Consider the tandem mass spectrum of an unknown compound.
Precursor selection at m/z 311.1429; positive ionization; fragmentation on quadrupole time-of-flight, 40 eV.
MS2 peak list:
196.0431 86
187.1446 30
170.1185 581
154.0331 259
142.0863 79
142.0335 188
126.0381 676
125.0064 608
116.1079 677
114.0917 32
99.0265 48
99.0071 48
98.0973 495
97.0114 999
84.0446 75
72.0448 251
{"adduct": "[M+H]+", "neutral_mass": "310.1351", "formula": "C15H22N2O3S", "rdbe": "6", "groups": "amide; morpholine; thiophene", "smiles": "CC1CN(C(=O)CCNC(=O)Cc2cccs2)CC(C)O1"}
